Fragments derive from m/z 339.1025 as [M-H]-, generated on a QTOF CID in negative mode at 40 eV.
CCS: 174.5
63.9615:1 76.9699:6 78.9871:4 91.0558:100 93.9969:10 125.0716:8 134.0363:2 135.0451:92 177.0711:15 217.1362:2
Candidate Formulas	C15H20N2O5S (+1.4 ppm), C16H22ClN2O2P (-2.8 ppm), C18H16F4O2 (+3.3 ppm), C12H18F2N2O7 (+4.6 ppm); 85 CHNOPSFCl formulas within 10 ppm
Formula	C15H20N2O5S
Fragments	135.0451 C8H7O2-, 125.0716 C6H9N2O-, 93.9969 CH4NO2S-, 91.0558 C7H7-, 76.9699 CHO2S-
Rdbe	7
Groups	carboxylic acid, amide, sulfonamide, benzene ring, pyrrolidine
Smiles	CS(=O)(=O)N1CCCC1CNC(=O)Cc1ccc(C(=O)O)cc1
